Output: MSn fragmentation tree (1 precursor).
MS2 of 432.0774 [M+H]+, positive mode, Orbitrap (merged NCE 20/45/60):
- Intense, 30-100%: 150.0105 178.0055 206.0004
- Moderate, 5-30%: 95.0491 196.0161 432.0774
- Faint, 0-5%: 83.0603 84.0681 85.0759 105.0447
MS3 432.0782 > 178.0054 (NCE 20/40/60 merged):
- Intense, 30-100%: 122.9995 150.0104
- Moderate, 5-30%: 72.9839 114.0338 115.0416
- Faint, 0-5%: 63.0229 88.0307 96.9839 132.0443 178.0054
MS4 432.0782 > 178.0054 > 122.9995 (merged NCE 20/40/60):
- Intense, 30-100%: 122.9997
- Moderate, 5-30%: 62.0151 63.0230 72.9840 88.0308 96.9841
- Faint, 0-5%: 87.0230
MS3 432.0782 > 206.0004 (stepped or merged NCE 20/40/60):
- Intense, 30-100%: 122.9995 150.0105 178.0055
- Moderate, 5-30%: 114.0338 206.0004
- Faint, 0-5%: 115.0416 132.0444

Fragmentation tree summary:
C20H19ClN3O4S+ -(C11H14N2O3S)-> C9H5ClNO+ -(C2HNO)-> C7H4Cl+
C20H19ClN3O4S+ -(C10H14N2O2S)-> C10H5ClNO2+
Q: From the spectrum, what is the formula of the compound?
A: C20H18ClN3O4S
Q: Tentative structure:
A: c1ccc(S(=O)(=O)N2CCN(C(=O)c3cc(=O)[nH]c4ccc(Cl)cc34)CC2)cc1
